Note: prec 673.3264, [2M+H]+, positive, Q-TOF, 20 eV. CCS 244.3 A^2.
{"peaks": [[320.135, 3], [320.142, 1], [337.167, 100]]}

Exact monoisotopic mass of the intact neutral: 336.1586. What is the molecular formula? C19H20N4O2. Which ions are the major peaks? 337.167 C19H21N4O2+.
